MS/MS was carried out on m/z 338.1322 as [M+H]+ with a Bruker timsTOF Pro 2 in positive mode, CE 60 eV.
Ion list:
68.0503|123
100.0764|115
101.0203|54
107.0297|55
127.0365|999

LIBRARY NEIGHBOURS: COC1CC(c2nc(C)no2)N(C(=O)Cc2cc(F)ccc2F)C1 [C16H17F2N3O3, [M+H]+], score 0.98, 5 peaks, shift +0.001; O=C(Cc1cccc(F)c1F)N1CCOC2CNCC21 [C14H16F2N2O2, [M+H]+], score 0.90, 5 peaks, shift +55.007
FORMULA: C16H17F2N3O3
PRECURSOR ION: C16H18F2N3O3+
FRAGMENTS: 127.0365 C7H5F2+, 100.0764 C5H10NO+, 68.0503 C4H6N+
SMILES: COC1CC(c2nc(C)no2)N(C(=O)Cc2ccc(F)cc2F)C1
